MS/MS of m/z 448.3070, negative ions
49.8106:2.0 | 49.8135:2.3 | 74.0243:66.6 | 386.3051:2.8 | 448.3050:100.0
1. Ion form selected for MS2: [M-H]-
2. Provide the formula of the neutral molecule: C26H43NO5
3. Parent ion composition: C26H42NO5-
4. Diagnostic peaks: 74.0243 = glycinate
5. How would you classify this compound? Steroids and steroid derivatives / Bile acids, alcohols and derivatives
6. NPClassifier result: Terpenoids / Steroids
7. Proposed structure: CC(CCC(=O)NCC(=O)O)C1CCC2C3C(O)CC4CC(O)CCC4(C)C3CCC12C
8. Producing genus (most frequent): Homo
9. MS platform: Orbitrap ID-X
10. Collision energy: NCE 20/60 merged
